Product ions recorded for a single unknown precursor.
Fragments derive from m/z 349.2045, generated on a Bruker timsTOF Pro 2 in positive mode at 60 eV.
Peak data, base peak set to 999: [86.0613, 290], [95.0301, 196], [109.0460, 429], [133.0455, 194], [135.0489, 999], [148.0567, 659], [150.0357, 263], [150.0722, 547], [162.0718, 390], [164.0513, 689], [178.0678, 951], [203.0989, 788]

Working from [M+H]+: M = 349.2045 - 1.0073 = 348.1972 Da.
Formula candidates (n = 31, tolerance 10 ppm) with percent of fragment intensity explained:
C17H32O5S +0.5 ppm, 70%
C18H25FN4O2 +3.1 ppm, 100%
C13H28N6O3S +8.2 ppm, 72%
C23H25FN2 -8.5 ppm, 81%
C18H25FN4O2 explains m/z 178.0678 as C10H9FNO+, a fragment for which C23H25FN2 has no subformula.
Fragment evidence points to C18H25FN4O2; deviation +3.1 ppm, 8 rings plus double bonds.
Interpretation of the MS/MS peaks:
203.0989 C12H12FN2+, loss of C6H14N2O2
178.0678 C10H9FNO+, loss of C8H17N3O
164.0513 C9H7FNO+, loss of C9H19N3O
162.0718 C10H9FN+, loss of C8H17N3O2
150.0722 C9H9FN+, loss of C9H17N3O2
148.0567 C9H7FN+, loss of C9H19N3O2
135.0489 C8H6FN+, loss of C10H20N3O2
109.0460 C7H6F+, loss of C11H20N4O2; fluorobenzyl
86.0613 C4H8NO+, loss of C14H18FN3O
Observed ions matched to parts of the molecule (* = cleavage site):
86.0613 *CN(CC)C(*)=O
Spectrum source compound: CCN1CCC(NC(=O)c2cc(F)ccc2N2CCN(C)CC2)C1=O, C18H25FN4O2.
